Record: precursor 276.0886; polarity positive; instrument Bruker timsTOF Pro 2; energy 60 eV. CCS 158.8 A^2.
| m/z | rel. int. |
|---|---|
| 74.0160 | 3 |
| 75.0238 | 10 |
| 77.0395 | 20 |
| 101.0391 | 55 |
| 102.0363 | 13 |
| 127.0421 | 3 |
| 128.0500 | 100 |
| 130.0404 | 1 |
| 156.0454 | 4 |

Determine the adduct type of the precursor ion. [M+H]+. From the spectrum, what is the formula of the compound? C15H9N5O. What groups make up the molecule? benzene ring, pyridine. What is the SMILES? c1cnc2c(-c3nc(-c4cnccn4)no3)cccc2c1. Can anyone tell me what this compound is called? 8-[3-(pyrazin-2-yl)-1,2,4-oxadiazol-5-yl]quinoline.
